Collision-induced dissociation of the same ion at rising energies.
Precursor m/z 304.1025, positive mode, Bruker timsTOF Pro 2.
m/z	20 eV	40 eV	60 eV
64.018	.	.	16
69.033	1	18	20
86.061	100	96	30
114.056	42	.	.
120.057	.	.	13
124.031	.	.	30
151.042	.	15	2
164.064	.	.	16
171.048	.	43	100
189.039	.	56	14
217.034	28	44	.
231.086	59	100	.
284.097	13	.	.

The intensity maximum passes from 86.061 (C4H8NO+) at low energy to 171.048 (C6H5F2N4+) at high energy.
{"adduct": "[M+H]+", "formula": "C11H12F3N5O2", "smiles": "Cn1cc(-c2noc(C(C)(C)C(N)=O)n2)c(C(F)(F)F)n1"}
